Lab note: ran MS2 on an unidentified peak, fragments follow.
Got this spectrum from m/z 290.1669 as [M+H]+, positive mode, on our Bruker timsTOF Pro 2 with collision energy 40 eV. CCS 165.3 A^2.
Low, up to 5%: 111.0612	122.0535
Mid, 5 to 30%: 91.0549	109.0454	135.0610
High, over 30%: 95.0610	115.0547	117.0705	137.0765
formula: C16H20FN3O
smiles: Cc1ccc(C(C)NC(=O)CCc2cnn(C)c2)cc1F
